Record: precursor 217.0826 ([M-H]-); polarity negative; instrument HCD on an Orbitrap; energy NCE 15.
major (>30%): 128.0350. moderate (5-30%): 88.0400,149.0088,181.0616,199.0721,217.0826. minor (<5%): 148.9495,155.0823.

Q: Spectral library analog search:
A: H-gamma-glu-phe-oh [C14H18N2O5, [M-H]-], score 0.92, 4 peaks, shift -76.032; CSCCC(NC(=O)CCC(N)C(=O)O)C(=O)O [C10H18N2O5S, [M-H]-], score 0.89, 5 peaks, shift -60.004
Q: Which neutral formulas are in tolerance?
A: C11H19ClS (+1.3 ppm), C8H14N2O5 (-1.8 ppm), C14H12F2 (-3.8 ppm), C9H15FN2OS (+4.4 ppm)
Q: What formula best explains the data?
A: C8H14N2O5
Q: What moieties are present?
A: carboxylic acid; amide; primary amine
Q: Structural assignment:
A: CC(NC(=O)CCC(N)C(=O)O)C(=O)O
Q: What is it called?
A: Gamma-Glutamylalanine
